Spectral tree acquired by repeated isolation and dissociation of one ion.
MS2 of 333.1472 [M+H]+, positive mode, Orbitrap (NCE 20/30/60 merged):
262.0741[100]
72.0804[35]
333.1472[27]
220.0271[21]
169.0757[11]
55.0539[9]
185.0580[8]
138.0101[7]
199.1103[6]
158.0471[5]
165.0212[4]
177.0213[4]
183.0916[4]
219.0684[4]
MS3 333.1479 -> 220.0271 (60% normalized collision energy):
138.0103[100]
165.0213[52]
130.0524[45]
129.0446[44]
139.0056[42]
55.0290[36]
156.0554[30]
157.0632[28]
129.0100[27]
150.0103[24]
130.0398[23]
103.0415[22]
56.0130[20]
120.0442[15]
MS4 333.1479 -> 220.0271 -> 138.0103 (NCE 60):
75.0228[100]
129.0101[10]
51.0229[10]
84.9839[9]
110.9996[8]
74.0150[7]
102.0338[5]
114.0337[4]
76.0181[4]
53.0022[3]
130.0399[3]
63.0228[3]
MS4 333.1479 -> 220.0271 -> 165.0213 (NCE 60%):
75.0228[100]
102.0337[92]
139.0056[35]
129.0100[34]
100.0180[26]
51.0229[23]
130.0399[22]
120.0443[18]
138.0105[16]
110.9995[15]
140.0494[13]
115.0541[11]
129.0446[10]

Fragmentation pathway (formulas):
C17H22ClN4O+ -(C7H15N)-> C10H7ClN3O+ -(C2HNO)-> C8H6ClN2+
1. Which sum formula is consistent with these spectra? C17H21ClN4O
2. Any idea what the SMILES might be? CC1CN(C(=O)Nc2cnn(-c3ccccc3Cl)c2C(C)C)C1
3. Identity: N-[1-(2-chlorophenyl)-5-(propan-2-yl)-1H-pyrazol-4-yl]-3-methylazetidine-1-carboxamide
